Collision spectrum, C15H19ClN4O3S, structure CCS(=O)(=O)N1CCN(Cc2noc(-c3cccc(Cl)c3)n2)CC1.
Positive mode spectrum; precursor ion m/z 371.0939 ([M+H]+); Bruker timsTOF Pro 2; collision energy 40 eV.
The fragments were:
Ion m/z	191.0855	97.0766	98.0841	83.0610	99.0919	138.9949
norm. int.	100	32	10	6	3	2
ann	-	C5H9N2+	C5H10N2+	C4H7N2+	C5H11N2+	-
CCS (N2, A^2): 189.6
